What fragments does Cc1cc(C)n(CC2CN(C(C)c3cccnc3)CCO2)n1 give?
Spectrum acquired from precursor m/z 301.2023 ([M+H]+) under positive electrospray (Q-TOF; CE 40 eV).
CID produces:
faint (up to 5%): [77.0395 [C6H5+] 79.0549 80.0504 [C5H6N+] 93.0577 [C6H7N+] 98.0607 [C5H8NO+] 109.0771 [C6H9N2+] 123.0924 [C7H11N2+] 151.0871 [C8H11N2O+]]
moderate (5 to 30%): [78.0347 [C5H4N+] 97.0769 [C5H9N2+] 100.0763 [C5H10NO+] 108.0814 [C7H10N+] 135.0924 [C8H11N2+]]
intense (over 30%): [106.0658 [C7H8N+] 153.1032 [C8H13N2O+] 196.1455 [C10H18N3O+]]
Ion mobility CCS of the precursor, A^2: 166.9
